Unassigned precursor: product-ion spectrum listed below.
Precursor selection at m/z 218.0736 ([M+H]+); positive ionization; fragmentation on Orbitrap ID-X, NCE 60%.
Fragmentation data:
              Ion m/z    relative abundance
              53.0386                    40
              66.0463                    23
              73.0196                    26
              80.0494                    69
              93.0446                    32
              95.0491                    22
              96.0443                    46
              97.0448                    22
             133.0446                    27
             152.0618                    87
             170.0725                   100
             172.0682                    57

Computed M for [M+H]+: 218.0736 - 1.0073 = 217.0663
Formula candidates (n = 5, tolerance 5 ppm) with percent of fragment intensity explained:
C8H9F2N3O2 +0.2 ppm, 100%
C9H13FNO2P -2.2 ppm, 51%
C13H12ClN +2.3 ppm, 40%
C10H13ClFNO -3.0 ppm, 40%
m/z 93.0446 fits C8H9F2N3O2 (as C5H5N2+) and rules out C9H13FNO2P.
In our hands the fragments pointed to C8H9F2N3O2: +0.2 ppm, RDBE 5.
Fragment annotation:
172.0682 C7H8F2N3+, loss of formic acid (or H2O + CO) (CH2O2)
170.0725 C7H9FN3O+, loss of CHFO
152.0618 C7H7FN3+, loss of CH3FO2
133.0446 C4H5F2N3+, loss of C4H5O2
93.0446 C5H5N2+, loss of C3H5F2NO2
53.0386 C4H5+, loss of C4H5F2N3O2
Which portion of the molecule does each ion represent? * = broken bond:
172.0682 *C1CCc2nnc(C(F)F)n2C1
Conclusion: 3-(difluoromethyl)-5H,6H,7H,8H-[1,2,4]triazolo[4,3-a]pyridine-6-carboxylic acid, C8H9F2N3O2, O=C(O)C1CCc2nnc(C(F)F)n2C1.
Why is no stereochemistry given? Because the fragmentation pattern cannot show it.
